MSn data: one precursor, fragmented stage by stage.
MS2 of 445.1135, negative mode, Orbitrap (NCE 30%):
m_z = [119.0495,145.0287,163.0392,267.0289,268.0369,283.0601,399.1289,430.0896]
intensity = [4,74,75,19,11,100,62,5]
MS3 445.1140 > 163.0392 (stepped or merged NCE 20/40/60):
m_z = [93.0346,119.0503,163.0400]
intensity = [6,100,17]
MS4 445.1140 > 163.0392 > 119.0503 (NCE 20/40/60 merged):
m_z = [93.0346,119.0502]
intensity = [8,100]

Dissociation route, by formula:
C22H21O10- -(C13H14O7)-> C9H7O3- -(CO2)-> C8H7O-
ADDUCT	[M-H]-
FORMULA	C22H22O10
CLASS	Phenylpropanoids and polyketides > Flavonoids
NAME	Oroxylin 7-O-glucoside
SMILES	COc1c(OC2OC(CO)C(O)C(O)C2O)cc2oc(-c3ccccc3)cc(=O)c2c1O
